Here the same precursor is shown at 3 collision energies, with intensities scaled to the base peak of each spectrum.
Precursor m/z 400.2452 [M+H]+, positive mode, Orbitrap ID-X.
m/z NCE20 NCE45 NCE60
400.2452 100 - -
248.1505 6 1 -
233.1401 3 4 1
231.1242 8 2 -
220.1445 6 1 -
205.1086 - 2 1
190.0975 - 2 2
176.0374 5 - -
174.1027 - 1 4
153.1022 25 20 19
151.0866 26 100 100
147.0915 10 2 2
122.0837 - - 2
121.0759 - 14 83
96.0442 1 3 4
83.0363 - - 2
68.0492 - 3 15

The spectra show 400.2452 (C20H30N7O2+) as the strongest signal at low energy, with 151.0866 (C8H11N2O+) taking its place at high energy.
Q: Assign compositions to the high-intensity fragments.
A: 153.1022 C8H13N2O+; 151.0866 C8H11N2O+; 121.0759 C7H9N2+; 68.0492 C4H6N+
Q: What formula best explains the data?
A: C20H29N7O2
Q: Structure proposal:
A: CNC(=O)c1nc(C)c(C)c(N2CCC(NCc3nn(C)c4c3COCC4)C2)n1
